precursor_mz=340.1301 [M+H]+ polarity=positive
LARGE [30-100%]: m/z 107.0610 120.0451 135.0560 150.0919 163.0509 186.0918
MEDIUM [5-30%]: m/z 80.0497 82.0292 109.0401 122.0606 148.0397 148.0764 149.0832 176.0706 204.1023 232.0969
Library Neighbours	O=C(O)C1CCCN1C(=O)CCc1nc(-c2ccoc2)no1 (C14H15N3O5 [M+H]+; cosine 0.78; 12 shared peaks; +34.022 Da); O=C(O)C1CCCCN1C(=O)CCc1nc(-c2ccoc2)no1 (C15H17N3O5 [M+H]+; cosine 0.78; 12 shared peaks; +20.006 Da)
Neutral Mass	339.1219
Candidate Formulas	C8H21ClF3N7S (+2.5 ppm), C18H17N3O4 (+2.7 ppm), C10H21N5O6S (+4.6 ppm), C14H23ClFNO5 (-6.1 ppm); 61 CHNOPSFCl formulas within 10 ppm
Formula	C18H17N3O4
Fragments	186.0918 C12H12NO+; 163.0509 C8H7N2O2+; 150.0919 C9H12NO+; 135.0560 C7H7N2O+; 122.0606 C7H8NO+; 120.0451 C7H6NO+; 109.0401 C5H5N2O+; 107.0610 C6H7N2+
Groups	amide, phenol, benzene ring, furan
Smiles	O=C(CCc1nc(-c2ccoc2)no1)N1CCCc2cccc(O)c21
Instrument	Bruker timsTOF Pro 2
Collision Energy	40 eV
Ccs	179.5
